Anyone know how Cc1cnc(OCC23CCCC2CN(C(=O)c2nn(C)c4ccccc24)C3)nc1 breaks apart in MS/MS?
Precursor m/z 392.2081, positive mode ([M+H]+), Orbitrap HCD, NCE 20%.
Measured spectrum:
<moz>107.0852 111.0549 149.0231 159.0549 176.0817 177.0657 188.0815 282.1602 392.2077</moz>
<ab>3.3 5.0 4.8 53.1 11.0 9.9 12.8 100.0 21.0</ab>
<annotation>"C8H11+" "C5H7N2O+" "" "C9H7N2O+" "C9H10N3O+" "" "C10H10N3O+" "C17H20N3O+" "C22H26N5O2+"</annotation>
